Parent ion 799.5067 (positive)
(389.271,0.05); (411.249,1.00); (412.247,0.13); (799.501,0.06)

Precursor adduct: [2M+Na]+. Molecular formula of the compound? C20H32N6O2. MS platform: Bruker timsTOF Pro 2. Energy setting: 20 eV. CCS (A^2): 276.9.
